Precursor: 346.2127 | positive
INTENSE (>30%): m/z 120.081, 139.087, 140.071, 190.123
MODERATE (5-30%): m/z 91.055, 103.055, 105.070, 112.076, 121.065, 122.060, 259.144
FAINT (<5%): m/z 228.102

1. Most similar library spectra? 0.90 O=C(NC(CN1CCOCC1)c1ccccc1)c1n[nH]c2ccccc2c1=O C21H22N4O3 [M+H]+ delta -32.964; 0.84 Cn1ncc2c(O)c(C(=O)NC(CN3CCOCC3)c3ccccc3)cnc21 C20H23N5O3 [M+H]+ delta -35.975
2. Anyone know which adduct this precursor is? [M+H]+
3. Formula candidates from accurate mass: C19H27N3O3 (+0.5 ppm), C14H30F3N3OS (-2.2 ppm), C13H28N7O2P (+3.5 ppm); 27 CHNOPSFCl formulas within 10 ppm
4. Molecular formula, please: C19H27N3O3
5. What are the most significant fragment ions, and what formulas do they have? 259.144 C15H19N2O2+; 190.123 C12H16NO+; 140.071 C7H10NO2+; 139.087 C7H11N2O+; 120.081 C8H10N+; 112.076 C6H10NO+; 105.070 C8H9+; 103.055 C8H7+
6. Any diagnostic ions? 91.055 = benzyl/tropylium
7. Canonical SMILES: CN1CCC(C(=O)NC(CN2CCOCC2)c2ccccc2)CC1=O
8. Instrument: Bruker timsTOF Pro 2
9. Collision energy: 40 eV
10. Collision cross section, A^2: 178.7
